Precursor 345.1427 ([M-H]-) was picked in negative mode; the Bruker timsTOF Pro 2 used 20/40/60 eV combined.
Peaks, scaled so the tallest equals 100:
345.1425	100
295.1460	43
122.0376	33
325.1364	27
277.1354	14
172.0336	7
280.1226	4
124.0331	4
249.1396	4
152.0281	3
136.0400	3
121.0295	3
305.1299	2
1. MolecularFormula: C19H20F2N2O2
2. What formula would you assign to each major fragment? 325.1364 C19H18FN2O2-, 295.1460 C18H19N2O2-, 280.1226 C17H16N2O2-, 172.0336 C8H6F2O2-, 122.0376 C7H6O2-
3. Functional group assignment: methoxy; secondary amine; benzene ring; indole
4. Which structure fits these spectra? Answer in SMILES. C(Cc1c[nH]c2ccccc12)NCc1ccc(OC(F)F)c(OC)c1
